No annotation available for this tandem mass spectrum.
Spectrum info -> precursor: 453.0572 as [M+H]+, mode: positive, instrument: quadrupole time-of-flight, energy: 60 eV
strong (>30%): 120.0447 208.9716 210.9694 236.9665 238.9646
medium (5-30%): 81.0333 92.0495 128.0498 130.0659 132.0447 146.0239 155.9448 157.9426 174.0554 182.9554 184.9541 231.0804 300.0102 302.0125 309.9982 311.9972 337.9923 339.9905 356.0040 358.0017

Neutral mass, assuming [M+H]+: 453.0572 - 1.0073 = 452.0499 Da.
Allowing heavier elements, C21H17BrN4O3 fits at +3.4 ppm (RDBE 15).
Fragment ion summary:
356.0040 C16H11BrN3O2+, loss of C5H7NO
337.9923 C16H9BrN3O+, loss of C5H9NO2
309.9982 C15H9BrN3+, loss of C6H9NO3
236.9665 C9H6BrN2O+, loss of C12H12N2O2
208.9716 C8H6BrN2+, loss of C13H12N2O3
132.0447 C8H6NO+, loss of C13H12BrN3O2
120.0447 C7H6NO+, loss of C14H12BrN3O2
92.0495 C6H6N+, loss of C15H12BrN3O3
81.0333 C5H5O+, loss of C16H13BrN4O2
What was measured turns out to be O=C(NCc1ccco1)c1ccccc1NCc1cc(=O)n2cc(Br)ccc2n1, i.e. C21H17BrN4O3.
